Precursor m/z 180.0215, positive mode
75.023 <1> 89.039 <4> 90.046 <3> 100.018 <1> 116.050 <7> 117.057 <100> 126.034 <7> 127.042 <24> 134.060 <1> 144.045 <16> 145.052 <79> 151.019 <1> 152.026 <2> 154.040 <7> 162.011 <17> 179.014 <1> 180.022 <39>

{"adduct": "[M+H]+", "candidate_formulas": "C4H3F2N3O3 (-0.1 ppm), C9H6ClNO (+2.4 ppm), C5H7FNO3P (-3.0 ppm), C8H6NO2P (+3.4 ppm), C6H7ClFNO2 (-4.0 ppm)", "formula": "C9H6ClNO", "fragments": "145.052 C9H7NO+, 127.042 C9H5N+, 117.057 C8H7N+", "neutral_losses": "Cl (a chlorine radical) to 145.052", "rdbe": "7", "smiles": "Oc1ccc(Cl)c2cccnc12", "name": "5-CHLORO-8-HYDROXYQUINOLINE", "instrument": "Orbitrap ID-X", "collision_energy": "NCE 60"}
